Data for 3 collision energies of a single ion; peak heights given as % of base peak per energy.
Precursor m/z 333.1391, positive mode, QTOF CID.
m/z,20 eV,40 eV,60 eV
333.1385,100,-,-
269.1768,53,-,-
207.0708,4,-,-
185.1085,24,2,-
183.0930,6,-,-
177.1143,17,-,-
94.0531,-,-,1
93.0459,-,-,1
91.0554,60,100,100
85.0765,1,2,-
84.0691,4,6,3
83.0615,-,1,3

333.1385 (C16H21N4O2S+) is most intense at low collision energy but is overtaken by 91.0554 (C7H7+) at high collision energy.
1. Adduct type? [M+H]+
2. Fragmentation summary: 177.1143 C9H13N4+, 91.0554 C7H7+
3. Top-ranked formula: C16H20N4O2S
4. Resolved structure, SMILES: c1cnc(CN2CCN(S(=O)(=O)Cc3ccccc3)CC2)cn1
